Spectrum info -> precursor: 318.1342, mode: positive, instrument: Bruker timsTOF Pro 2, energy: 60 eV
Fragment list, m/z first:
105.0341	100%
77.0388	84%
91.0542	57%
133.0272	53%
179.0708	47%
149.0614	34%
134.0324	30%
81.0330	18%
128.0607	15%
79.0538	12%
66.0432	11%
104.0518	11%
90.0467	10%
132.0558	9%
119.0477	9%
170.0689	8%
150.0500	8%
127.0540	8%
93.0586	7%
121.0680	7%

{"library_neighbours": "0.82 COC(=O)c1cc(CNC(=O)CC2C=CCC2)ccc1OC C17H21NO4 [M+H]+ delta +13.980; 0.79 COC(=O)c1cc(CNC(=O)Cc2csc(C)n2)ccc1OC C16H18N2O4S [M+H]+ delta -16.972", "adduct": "[M+H]+", "candidate_formulas": "C10H25ClN3O4P (-0.6 ppm), C18H23NS2 (-0.8 ppm), C8H21FN5O5P (+1.5 ppm), C17H19NO5 (+1.9 ppm), C15H21F2NO2S (+2.6 ppm); 43 CHNOPSFCl formulas within 10 ppm", "formula": "C17H19NO5", "fragments": "133.0272 C8H5O2+, 132.0558 C9H8O+, 105.0341 C7H5O+, 91.0542 C7H7+, 90.0467 C7H6+, 81.0330 C5H5O+, 79.0538 C6H7+, 77.0388 C6H5+", "rdbe": "9", "name": "methyl 5-{[3-(furan-2-yl)propanamido]methyl}-2-methoxybenzoate", "smiles": "COC(=O)c1cc(CNC(=O)CCc2ccco2)ccc1OC"}
